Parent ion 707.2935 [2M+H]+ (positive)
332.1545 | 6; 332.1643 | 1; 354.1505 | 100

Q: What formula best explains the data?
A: C21H20FNO3
Q: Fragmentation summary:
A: 354.1505 C21H21FNO3+
Q: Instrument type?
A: Bruker timsTOF Pro 2
Q: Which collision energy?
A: 20 eV
Q: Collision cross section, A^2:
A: 256.7
